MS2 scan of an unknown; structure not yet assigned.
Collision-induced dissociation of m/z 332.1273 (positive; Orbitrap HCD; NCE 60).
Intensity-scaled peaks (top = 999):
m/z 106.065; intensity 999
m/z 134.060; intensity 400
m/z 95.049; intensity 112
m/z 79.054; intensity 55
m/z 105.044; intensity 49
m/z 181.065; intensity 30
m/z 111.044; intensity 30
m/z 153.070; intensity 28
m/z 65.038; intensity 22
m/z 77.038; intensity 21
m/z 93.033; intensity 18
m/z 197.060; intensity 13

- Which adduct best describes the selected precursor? [M+H]+
- Molecular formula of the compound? C21H17NO3
- Structural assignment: CN(C(=O)c1ccccc1-c1ccccc1C(=O)O)c1ccccc1
